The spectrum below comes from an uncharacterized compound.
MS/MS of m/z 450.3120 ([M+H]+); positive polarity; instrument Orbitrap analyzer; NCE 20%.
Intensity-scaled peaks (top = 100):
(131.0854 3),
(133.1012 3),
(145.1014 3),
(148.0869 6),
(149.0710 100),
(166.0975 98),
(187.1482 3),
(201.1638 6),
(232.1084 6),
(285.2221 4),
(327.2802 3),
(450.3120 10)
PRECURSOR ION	C28H40N3O2+
FORMULA	C28H39N3O2
SMILES	CCC=CCC=CCC=CCC=CCC=CCCCC(=O)NCCNC(=O)c1cccnc1
NAME	Nicodicosapent
